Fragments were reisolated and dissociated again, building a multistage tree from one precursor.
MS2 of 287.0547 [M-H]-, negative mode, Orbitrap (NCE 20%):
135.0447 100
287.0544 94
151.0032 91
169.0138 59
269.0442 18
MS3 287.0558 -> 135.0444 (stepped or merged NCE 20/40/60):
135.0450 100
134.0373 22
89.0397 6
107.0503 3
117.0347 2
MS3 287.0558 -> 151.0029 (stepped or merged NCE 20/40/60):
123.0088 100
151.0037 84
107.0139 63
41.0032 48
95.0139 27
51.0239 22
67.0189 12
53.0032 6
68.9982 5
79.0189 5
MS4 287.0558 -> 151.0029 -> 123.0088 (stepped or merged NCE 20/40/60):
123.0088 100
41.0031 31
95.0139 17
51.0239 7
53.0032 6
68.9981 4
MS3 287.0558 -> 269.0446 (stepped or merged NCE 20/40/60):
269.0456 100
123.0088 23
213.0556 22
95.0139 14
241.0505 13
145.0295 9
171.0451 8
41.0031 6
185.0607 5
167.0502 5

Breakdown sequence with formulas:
C15H11O6- -(C7H4O4)-> C8H7O2-
C15H11O6- -(C8H8O2)-> C7H3O4- -(CO)-> C6H3O3-
C15H11O6- -(H2O)-> C15H9O5-
{"formula": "C15H12O6", "class": "Phenylpropanoids and polyketides > Linear 1,3-diarylpropanoids > Chalcones and dihydrochalcones", "smiles": "O=C(C=Cc1ccc(O)c(O)c1)c1ccc(O)c(O)c1O", "name": "Okanin"}
